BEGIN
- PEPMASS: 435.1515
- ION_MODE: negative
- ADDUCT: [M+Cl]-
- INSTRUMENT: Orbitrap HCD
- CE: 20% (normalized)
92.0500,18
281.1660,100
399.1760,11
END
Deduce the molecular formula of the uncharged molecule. C22H28N2O3S
Which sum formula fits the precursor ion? C22H28ClN2O3S-
What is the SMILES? CC(C)(C)c1ccc(CN(C(=O)Nc2ccccc2)C2CCS(=O)(=O)C2)cc1
